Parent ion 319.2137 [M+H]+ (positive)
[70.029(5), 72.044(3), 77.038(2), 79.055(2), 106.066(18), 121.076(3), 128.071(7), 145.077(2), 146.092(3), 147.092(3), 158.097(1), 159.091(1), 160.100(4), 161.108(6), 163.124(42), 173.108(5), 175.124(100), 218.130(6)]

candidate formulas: C14H27FN4O3 (-0.9 ppm), C15H31N2O3P (-2.5 ppm), C17H26N4O2 (+2.7 ppm), C16H31ClN2O2 (-3.1 ppm), C14H27F5N2 (-9.5 ppm); 14 CHNOPSFCl formulas within 10 ppm
formula: C17H26N4O2
groups: urea, pyridine, morpholine, pyrrolidine
smiles: Cc1ccc(CNC(=O)N2CCOCC2C)c(N2CCCC2)n1
instrument: Bruker timsTOF Pro 2
collision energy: 40 eV
ccs: 180.1
